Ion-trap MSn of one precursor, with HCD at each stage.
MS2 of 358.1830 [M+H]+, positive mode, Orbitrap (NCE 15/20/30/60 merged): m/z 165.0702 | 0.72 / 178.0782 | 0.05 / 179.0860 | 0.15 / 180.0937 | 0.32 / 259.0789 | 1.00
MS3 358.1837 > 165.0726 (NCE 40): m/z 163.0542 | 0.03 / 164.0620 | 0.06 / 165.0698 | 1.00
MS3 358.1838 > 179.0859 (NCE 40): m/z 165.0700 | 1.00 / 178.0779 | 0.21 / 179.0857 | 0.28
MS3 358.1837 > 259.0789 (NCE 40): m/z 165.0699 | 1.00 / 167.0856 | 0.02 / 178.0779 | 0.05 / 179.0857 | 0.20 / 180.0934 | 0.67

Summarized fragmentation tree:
C21H28NO2S+ -(C7H17NO2S)-> C14H11+
C21H28NO2S+ -(C6H13N)-> C15H15O2S+
Question: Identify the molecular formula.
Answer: C21H27NO2S
Question: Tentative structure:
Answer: Cc1ccc(C(NC2CCCCC2)c2cccc(S(C)(=O)=O)c2)cc1
Question: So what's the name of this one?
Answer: N-[(3-methanesulfonylphenyl)(4-methylphenyl)methyl]cyclohexanamine
